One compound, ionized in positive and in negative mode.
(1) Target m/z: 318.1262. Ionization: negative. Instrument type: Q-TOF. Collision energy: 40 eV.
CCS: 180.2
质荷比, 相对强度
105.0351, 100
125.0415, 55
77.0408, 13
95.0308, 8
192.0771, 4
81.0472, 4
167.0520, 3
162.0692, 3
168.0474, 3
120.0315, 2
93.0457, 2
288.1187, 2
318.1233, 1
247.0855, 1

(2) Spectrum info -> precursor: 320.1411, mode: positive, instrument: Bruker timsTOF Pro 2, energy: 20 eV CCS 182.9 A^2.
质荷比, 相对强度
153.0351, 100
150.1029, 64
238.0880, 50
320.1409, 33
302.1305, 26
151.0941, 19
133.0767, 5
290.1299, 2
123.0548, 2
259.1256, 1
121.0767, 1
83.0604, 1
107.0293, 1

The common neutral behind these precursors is 319.1335 from 318.1262 as [M-H]-, 319.1338 from 320.1411 as [M+H]+.
So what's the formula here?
C16H18FN3O3
Formula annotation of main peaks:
from the [M-H]- precursor, 192.0771 C9H10N3O2-, 125.0415 C7H6FO-, 105.0351 C7H5O-, 95.0308 C6H4F-
Identify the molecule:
3-fluoro-4-(hydroxymethyl)-N-[(2R,3S)-2-(1-methyl-1H-pyrazol-4-yl)oxolan-3-yl]benzamide
Which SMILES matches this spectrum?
Cn1cc(C2OCCC2NC(=O)c2ccc(CO)c(F)c2)cn1
